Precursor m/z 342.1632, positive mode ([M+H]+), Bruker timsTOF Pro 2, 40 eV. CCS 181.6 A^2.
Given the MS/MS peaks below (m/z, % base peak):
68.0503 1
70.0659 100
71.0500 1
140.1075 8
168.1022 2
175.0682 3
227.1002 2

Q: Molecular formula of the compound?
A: C16H21F2N3O3
Q: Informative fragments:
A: 70.0659 = pyrrolinium (proline/pyrrolidine immonium)
Q: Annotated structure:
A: CCCC(=O)N1CCCC1C(=O)Nc1cccc(OCC(F)F)n1
